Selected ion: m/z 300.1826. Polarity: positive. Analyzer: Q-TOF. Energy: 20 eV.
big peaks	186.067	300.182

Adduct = [M+H]+
Neutral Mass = 299.1746
Formula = C16H21N5O
Fragments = 186.067 C10H8N3O+
Smiles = CC1CN(C)CCN1C(=O)c1cn(C)nc1-c1cccnc1
